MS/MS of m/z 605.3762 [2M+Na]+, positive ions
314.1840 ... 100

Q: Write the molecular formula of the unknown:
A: C16H25N3O2
Q: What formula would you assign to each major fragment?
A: 314.1840 C16H25N3NaO2+
Q: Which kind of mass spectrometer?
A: Bruker timsTOF Pro 2
Q: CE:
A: 40 eV
Q: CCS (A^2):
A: 241.8
